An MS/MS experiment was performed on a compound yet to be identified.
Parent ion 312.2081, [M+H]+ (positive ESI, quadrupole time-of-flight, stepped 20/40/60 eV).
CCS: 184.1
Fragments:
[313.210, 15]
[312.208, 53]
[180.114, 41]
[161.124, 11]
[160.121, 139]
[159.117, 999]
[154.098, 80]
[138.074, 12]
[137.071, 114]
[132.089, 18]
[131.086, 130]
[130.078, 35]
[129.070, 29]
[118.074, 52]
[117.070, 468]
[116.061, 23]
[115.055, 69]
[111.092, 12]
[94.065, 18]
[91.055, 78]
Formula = C19H25N3O
Smiles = c1cc(C(C)NC(=O)N2CCC(C#N)CC2)cc2c1CCCC2
